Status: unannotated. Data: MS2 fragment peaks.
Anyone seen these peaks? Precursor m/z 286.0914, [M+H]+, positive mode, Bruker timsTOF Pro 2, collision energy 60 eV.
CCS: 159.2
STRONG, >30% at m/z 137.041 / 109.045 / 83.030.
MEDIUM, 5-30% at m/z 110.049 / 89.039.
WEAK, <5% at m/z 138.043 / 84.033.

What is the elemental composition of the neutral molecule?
C13H16FNO3S
Give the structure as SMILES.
Cc1ccc(C(=O)NCC2CCCS2(=O)=O)c(F)c1
